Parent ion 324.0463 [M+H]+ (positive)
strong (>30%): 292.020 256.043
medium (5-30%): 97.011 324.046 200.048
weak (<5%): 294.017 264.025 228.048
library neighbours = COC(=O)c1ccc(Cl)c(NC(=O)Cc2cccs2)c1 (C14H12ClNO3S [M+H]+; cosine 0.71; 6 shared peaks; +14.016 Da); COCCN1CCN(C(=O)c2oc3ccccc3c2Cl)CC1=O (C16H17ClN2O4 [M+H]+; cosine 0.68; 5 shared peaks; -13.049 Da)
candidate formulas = C8H13F4N3O2S2 (+1.5 ppm), C15H14ClNO3S (+2.3 ppm), C13H16ClF2NS2 (+2.9 ppm), C10H18Cl2F2NO2P (-9.3 ppm); 89 CHNOPSFCl formulas within 10 ppm
formula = C15H14ClNO3S
precursor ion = C15H15ClNO3S+
fragments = 292.020 C14H11ClNO2S+, 256.043 C14H10NO2S+, 200.048 C9H11ClNO2+, 97.011 C5H5S+
rdbe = 9
smiles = O=C(Cc1ccsc1)Nc1c(Cl)ccc(C(=O)OC)c1C
instrument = Bruker timsTOF Pro 2
collision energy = 20 eV
ccs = 171.9
